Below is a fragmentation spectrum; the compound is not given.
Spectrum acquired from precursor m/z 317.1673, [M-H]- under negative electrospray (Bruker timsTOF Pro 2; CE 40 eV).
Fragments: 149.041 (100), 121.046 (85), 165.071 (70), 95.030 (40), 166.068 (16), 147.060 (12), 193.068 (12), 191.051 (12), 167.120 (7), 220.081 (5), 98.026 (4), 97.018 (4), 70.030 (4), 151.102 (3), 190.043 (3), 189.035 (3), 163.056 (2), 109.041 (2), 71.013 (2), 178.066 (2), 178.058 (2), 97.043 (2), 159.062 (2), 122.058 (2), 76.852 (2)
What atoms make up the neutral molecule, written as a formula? C18H23FN2O2
Suggested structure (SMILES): CCC(CC)c1cc(CNC(=O)CCc2ccc(F)cc2)on1
